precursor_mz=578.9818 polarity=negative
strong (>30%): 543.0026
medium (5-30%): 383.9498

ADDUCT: [M+Cl]-
FORMULA: C18H18ClIN6O4
PRECURSOR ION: C18H18Cl2IN6O4-
FRAGMENTS: 543.0026 C18H17ClIN6O4-
CLASS: Purine nucleosides
GROUPS: amide; alcohol; benzene ring; imidazole; pyrimidine; aryl chloride
SMILES: CNC(=O)C1OC(n2cnc3c(NCc4cccc(I)c4)nc(Cl)nc32)C(O)C1O
NAME: 2-Cl-IB-Meca
INSTRUMENT: Orbitrap ID-X
COLLISION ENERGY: NCE 20%
